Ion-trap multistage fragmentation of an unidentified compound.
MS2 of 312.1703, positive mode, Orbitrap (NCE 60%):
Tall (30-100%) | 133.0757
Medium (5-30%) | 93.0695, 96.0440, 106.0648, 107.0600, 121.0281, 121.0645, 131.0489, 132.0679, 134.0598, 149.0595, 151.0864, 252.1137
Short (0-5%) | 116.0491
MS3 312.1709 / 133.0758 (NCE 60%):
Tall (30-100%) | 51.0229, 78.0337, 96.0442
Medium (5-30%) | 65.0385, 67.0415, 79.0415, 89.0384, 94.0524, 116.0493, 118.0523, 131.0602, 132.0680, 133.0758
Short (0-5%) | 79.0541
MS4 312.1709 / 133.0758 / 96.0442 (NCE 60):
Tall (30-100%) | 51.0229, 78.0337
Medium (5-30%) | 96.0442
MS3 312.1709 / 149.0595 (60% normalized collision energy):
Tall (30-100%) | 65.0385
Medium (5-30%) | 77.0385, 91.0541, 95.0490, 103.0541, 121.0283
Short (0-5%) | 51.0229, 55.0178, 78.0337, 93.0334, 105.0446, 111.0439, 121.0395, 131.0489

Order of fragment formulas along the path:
C18H22N3O2+, minus C10H13NO2 gives C8H9N2+
C18H22N3O2+, minus C9H13N3 gives C9H9O2+
- What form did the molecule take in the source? [M+H]+
- What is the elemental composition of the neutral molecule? C18H21N3O2
- Compound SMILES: CCOc1ccccc1C(=O)N(C)C1CN(c2ccccn2)C1
